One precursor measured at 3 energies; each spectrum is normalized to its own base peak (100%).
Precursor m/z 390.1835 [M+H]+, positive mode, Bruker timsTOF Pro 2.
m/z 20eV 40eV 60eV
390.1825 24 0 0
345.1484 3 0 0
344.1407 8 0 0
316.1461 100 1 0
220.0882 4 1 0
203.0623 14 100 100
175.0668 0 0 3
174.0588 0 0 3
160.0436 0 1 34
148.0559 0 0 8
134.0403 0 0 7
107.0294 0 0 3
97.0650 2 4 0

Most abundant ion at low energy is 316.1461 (C17H19FN3O2+); at high energy it is 203.0623 (C11H8FN2O+).
fragments: 316.1461 C17H19FN3O2+; 203.0623 C11H8FN2O+; 160.0436 C9H5FN2+
formula: C20H24FN3O4
smiles: CCOC(=O)C(NC(=O)c1cc(C)n(-c2cccc(F)c2)n1)C1CCOCC1
